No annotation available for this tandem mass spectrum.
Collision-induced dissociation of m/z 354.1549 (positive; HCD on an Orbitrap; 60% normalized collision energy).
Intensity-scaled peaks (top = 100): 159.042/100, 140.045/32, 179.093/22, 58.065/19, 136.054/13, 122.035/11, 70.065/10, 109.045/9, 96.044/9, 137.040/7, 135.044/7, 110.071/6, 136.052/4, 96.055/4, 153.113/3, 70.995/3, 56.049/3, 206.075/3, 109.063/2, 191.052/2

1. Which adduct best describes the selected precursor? [M+H]+
2. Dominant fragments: 136.052 C6H6N3O+, 135.044 C6H5N3O+
3. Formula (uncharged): C16H18F3N5O
4. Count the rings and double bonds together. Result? 9
5. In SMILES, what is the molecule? CN1CCn2nc(NC(=O)NCc3ccccc3C(F)(F)F)cc2C1
